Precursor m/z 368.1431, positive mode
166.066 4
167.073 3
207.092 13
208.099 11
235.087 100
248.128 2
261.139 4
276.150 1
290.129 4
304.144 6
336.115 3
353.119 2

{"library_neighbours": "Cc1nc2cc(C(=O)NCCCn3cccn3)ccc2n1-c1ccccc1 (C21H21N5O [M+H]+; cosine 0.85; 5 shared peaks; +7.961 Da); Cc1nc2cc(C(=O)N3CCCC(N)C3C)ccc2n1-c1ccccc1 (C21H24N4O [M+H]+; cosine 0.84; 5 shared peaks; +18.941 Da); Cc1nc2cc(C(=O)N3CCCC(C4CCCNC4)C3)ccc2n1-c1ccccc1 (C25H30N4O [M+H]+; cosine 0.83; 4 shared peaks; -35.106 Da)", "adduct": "[M+H]+", "candidate_formulas": "C16H24ClF2NO4 (-1.0 ppm), C20H21N3O2S (+1.0 ppm), C14H26ClN3O4S (+7.0 ppm), C16H27ClFNO3S (-7.1 ppm); 87 CHNOPSFCl formulas within 10 ppm", "formula": "C20H21N3O2S", "precursor_ion": "C20H22N3O2S+", "fragments": "336.115 C19H18N3OS+, 304.144 C19H18N3O+, 290.129 C18H16N3O+, 235.087 C15H11N2O+, 208.099 C14H12N2+, 207.092 C14H11N2+", "name": "N-[(1-methanesulfinylcyclopropyl)methyl]-2-methyl-1-phenyl-1H-1,3-benzodiazole-5-carboxamide", "smiles": "O=C(NCC1(S(C)=O)CC1)c1ccc2c(c1)nc(C)n2-c1ccccc1", "instrument": "Bruker timsTOF Pro 2", "collision_energy": "40 eV", "ccs": "195.8"}
